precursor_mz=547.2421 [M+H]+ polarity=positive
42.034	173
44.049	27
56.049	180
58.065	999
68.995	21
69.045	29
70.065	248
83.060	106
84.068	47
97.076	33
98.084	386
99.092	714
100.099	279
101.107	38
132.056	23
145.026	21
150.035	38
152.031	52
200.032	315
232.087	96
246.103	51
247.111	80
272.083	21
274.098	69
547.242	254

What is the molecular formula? C30H29F3N6O. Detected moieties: amide; tertiary amine; benzene ring; piperazine; pyrazole; pyrimidine; trifluoromethyl. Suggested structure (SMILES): c1cnn2cc(C#Cc3cc(C(=O)Nc4cc(CN5CCN(C)CC5)cc(C(F)(F)F)c4)ccc3CC)cnc12. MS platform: Orbitrap ID-X, MSn scans merged into one pseudo-MS2. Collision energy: NCE 20/40/45/60 merged.
